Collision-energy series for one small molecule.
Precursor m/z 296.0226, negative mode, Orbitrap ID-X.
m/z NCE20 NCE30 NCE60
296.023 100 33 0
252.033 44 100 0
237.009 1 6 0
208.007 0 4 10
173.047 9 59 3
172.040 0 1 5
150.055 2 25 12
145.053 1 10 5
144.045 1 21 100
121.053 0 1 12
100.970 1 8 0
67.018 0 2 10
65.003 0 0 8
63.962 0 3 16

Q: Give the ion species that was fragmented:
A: [M-H]-
Q: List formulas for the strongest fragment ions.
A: 252.033 C11H10NO4S-; 150.055 C8H8NO2-; 121.053 C7H7NO-; 63.962 O2S-
Q: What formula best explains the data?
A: C12H11NO6S
Q: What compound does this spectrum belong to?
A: 2-(furan-3-sulfonamido)-4-methoxybenzoic acid
Q: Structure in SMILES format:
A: COc1ccc(C(=O)O)c(NS(=O)(=O)c2ccoc2)c1
